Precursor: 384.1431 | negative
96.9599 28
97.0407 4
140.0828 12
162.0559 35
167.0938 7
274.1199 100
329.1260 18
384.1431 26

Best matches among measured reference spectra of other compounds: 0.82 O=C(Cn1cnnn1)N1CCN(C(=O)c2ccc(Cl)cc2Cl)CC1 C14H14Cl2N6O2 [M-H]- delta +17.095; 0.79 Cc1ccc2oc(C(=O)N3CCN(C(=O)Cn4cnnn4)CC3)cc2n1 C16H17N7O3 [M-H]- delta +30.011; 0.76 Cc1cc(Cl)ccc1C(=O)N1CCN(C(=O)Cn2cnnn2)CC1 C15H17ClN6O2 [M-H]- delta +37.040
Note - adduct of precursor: [M-H]-
Formula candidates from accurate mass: C17H19N7O4 (+1.4 ppm), C15H32NO4PS2 (-1.7 ppm), C13H26F2N5O2PS (-2.4 ppm), C20H18F3N5 (-2.7 ppm), C15H24FN7S2 (-3.9 ppm); 47 CHNOPSFCl formulas within 5 ppm
Give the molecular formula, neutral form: C17H19N7O4
Precursor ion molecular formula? C17H18N7O4-
Precursor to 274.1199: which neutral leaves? C3H2N4O
Functional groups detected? amide; piperazine; furan
Putative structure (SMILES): Cc1oc(-c2ccco2)nc1CC(=O)N1CCN(C(=O)Cn2cnnn2)CC1
Instrument: Orbitrap ID-X
Energy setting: 15% (normalized)
